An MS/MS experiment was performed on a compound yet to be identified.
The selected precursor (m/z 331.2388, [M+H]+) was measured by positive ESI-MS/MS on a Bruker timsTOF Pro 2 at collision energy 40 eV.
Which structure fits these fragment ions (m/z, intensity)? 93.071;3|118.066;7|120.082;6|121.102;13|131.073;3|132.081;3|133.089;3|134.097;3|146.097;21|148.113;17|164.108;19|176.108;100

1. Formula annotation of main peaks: 176.108 C11H14NO+, 164.108 C10H14NO+, 146.097 C10H12N+
2. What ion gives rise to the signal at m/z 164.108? C10H14NO+
3. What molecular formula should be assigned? C20H30N2O2
4. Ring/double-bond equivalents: 7
5. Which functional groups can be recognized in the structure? amide, aniline nitrogen, benzene ring, morpholine
6. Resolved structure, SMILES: O=C(CCC1CCCCC1)NCc1ccccc1N1CCOCC1
